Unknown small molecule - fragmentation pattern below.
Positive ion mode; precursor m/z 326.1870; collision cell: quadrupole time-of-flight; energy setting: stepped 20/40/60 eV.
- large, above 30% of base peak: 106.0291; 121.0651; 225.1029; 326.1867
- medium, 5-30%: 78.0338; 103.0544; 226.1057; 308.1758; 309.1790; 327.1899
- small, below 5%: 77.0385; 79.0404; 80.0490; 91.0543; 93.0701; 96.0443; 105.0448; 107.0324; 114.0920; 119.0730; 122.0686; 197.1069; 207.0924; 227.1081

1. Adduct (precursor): [M+H]+
2. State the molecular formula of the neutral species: C19H23N3O2
3. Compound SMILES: O=C(Nc1ccc(CCN2CCC(O)CC2)cc1)c1ccncc1
4. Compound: N-{4-[2-(4-hydroxypiperidin-1-yl)ethyl]phenyl}pyridine-4-carboxamide
